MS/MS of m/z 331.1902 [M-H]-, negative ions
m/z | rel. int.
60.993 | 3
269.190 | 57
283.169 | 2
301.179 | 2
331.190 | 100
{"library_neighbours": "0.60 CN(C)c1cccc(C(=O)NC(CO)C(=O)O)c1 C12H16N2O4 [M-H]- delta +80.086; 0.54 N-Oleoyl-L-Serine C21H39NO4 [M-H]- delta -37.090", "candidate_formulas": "C15H28F4O3 (+0.1 ppm), C15H29ClN4O2 (-1.3 ppm), C20H28O4 (-3.9 ppm); 12 CHNOPSFCl formulas within 5 ppm", "formula": "C20H28O4", "fragments": "269.190 C19H25O-", "rdbe": "7", "class": "Hydrophenanthrenes", "smiles": "C12(O)CCC(C)(C=C)C=C1C(=O)CC1C(C)(C)CCCC12C(=O)O", "name": "sphaeropsidin C", "instrument": "Orbitrap ID-X", "collision_energy": "20% (normalized)"}
